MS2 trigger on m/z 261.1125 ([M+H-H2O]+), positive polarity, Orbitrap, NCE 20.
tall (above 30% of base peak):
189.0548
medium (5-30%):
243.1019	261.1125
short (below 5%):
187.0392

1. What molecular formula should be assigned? C15H18O5
2. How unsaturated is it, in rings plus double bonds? 7
3. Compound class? Phenylpropanoids and polyketides / Coumarins and derivatives
4. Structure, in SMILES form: COc1ccc2ccc(=O)oc2c1CC(O)C(C)(C)O
5. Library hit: Meranzin
